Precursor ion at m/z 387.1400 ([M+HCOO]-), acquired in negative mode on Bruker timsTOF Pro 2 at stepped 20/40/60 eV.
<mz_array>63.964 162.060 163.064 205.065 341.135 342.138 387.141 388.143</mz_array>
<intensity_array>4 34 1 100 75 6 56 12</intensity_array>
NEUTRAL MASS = 342.1413
CANDIDATE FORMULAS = C17H27O3PS (-0.2 ppm), C16H23FN2O3S (+1.3 ppm), C11H18N8O5 (+5.2 ppm), C14H22F4N2OS (+8.5 ppm); 63 CHNOPSFCl formulas within 10 ppm
FORMULA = C16H23FN2O3S
FRAGMENTS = 341.135 C16H22FN2O3S-, 205.065 C7H13N2O3S-, 162.060 C6H12NO2S-
SMILES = Cc1cc(F)ccc1CCNC(=O)NCC1CCS(=O)(=O)CC1
